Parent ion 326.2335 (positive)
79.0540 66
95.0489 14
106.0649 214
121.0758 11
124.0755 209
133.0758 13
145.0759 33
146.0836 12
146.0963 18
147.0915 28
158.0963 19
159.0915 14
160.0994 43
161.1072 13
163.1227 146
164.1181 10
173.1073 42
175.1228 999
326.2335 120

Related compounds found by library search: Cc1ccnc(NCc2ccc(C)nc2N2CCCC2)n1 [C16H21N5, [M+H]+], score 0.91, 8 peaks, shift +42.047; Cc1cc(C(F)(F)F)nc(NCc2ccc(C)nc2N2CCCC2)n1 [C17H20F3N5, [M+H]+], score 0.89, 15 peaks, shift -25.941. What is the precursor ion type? [M+H]+. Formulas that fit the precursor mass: C19H27N5 (-1.3 ppm), C18H31NO4 (+2.8 ppm), C16H33F2NOS (+3.5 ppm); 6 CHNOPSFCl formulas within 5 ppm. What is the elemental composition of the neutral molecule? C19H27N5. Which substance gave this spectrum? 4-tert-butyl-N-{[6-methyl-2-(pyrrolidin-1-yl)pyridin-3-yl]methyl}pyrimidin-2-amine. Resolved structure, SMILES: Cc1ccc(CNc2nccc(C(C)(C)C)n2)c(N2CCCC2)n1. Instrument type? Orbitrap ID-X. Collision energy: stepped or merged NCE 15/20/60.
